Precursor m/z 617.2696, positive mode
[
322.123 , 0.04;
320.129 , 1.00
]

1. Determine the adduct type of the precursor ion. [2M+Na]+
2. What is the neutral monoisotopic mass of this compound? 297.1399
3. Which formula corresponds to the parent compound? C15H23NO3S
4. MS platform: Bruker timsTOF Pro 2
5. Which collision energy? 40 eV
6. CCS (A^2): 243.1
